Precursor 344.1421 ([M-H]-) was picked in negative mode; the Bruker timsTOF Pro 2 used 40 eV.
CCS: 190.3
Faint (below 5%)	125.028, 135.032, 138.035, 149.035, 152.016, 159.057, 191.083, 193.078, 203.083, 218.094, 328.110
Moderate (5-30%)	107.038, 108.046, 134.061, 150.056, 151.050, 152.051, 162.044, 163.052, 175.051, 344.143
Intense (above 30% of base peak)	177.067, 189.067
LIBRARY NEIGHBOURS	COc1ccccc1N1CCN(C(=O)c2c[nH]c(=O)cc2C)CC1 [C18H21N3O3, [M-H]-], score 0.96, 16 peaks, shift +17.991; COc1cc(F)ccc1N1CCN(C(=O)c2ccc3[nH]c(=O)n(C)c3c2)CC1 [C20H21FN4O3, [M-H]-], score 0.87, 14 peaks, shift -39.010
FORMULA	C18H20FN3O3
FRAGMENTS	189.067 C10H9N2O2-, 177.067 C9H9N2O2-, 175.051 C9H7N2O2-, 163.052 C8H7N2O2-, 152.051 C8H7FNO-, 134.061 C8H8NO-, 108.046 C6H6NO-, 107.038 C6H5NO-
SMILES	COc1cc(F)ccc1N1CCN(C(=O)c2c[nH]c(=O)cc2C)CC1
